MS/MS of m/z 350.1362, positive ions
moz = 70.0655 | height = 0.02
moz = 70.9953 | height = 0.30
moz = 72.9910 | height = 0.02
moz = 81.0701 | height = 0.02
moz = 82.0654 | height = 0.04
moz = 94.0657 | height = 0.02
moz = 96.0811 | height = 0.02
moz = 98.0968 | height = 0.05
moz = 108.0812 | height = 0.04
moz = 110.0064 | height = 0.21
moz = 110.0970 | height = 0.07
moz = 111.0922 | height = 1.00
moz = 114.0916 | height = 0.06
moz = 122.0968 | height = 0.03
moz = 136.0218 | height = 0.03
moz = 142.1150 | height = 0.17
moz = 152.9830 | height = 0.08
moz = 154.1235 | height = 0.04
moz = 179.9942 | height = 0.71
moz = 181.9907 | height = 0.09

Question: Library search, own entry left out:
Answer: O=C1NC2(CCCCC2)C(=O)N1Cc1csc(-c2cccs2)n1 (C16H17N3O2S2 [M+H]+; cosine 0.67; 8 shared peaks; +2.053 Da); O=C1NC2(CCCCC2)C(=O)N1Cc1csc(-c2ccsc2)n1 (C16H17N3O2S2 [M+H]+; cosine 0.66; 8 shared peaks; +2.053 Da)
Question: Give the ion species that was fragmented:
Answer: [M+H]+
Question: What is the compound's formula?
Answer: C17H23N3OS2
Question: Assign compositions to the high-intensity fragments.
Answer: 179.9942 C8H6NS2+, 154.1235 C9H16NO+, 114.0916 C6H12NO+, 111.0922 C6H11N2+, 110.0970 C7H12N+, 110.0064 C5H4NS+, 108.0812 C7H10N+, 98.0968 C6H12N+
Question: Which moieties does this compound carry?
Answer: alcohol; tertiary amine; piperidine; pyrrolidine; thiophene; thiazole
Question: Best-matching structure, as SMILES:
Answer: OCCN1CCCC2C1CCN2Cc1csc(-c2cccs2)n1
Question: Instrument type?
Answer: Bruker timsTOF Pro 2
Question: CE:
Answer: 60 eV
Question: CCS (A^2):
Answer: 176.8
